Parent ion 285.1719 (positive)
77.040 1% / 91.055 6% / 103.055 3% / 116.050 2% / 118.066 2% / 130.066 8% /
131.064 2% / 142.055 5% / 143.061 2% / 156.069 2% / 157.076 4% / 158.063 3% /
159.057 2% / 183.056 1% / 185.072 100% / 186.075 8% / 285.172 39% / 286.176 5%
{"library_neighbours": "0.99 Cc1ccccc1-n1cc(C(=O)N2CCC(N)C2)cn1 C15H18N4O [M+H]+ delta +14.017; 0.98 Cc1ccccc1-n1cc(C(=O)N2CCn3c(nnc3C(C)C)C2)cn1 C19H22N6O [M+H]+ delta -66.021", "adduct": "[M+H]+", "neutral_mass": "284.1637", "formula": "C16H20N4O", "precursor_ion": "C16H21N4O+", "smiles": "c1ccc(C)c(-n2cc(C(=O)N(C)C3CCNC3)cn2)c1", "instrument": "Bruker timsTOF Pro 2", "collision_energy": "20/40/60 eV combined", "ccs": "176.6"}
